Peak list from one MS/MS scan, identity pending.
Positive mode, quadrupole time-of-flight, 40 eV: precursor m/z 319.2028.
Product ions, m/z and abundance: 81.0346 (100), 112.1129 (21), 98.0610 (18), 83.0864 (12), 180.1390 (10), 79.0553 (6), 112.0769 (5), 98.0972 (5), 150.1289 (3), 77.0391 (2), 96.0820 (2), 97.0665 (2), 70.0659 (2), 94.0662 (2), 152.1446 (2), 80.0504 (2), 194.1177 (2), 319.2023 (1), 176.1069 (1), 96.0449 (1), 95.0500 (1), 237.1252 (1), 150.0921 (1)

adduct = [M+H]+
precursor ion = C18H27N2O3+
fragments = 112.1129 C7H14N+, 98.0610 C5H8NO+, 81.0346 C5H5O+
formula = C18H26N2O3
smiles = N(C(=O)N(Cc1ccoc1)C1CCCCC1)C1CC2CCC1O2
name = 1-cyclohexyl-1-[(furan-3-yl)methyl]-3-[(1S,2R,4R)-7-oxabicyclo[2.2.1]heptan-2-yl]urea
